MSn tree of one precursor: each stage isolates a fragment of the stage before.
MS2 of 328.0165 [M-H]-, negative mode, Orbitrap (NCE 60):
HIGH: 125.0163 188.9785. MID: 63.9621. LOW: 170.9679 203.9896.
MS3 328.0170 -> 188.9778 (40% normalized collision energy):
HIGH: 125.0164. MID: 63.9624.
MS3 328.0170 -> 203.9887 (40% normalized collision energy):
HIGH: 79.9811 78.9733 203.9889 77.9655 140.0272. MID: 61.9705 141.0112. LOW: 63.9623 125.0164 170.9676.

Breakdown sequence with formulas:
C12H11ClN3O4S- -(C5H5N3O2)-> C7H6ClO2S-
C12H11ClN3O4S- -(C5H4N2O2)-> C7H7ClNO2S-
Formula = C12H12ClN3O4S
Smiles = Cc1cc(Cl)ccc1S(=O)(=O)Nc1cnn(CC(=O)O)c1
